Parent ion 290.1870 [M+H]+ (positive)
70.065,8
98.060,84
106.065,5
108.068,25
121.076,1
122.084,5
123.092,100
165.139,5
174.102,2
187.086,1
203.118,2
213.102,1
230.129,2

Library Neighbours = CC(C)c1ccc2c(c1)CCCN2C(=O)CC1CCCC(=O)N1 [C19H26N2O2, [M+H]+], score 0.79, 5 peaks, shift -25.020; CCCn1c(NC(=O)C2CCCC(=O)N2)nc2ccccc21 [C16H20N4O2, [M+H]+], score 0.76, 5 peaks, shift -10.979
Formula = C16H23N3O2
Fragments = 123.092 C7H11N2+; 98.060 C5H8NO+; 70.065 C4H8N+
Smiles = CC(C)N(C)c1cccc(NC(=O)C2CCCC(=O)N2)c1
Name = (2R)-N-{3-[methyl(propan-2-yl)amino]phenyl}-6-oxopiperidine-2-carboxamide
Instrument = Bruker timsTOF Pro 2
Collision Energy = 40 eV
Ccs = 177.4
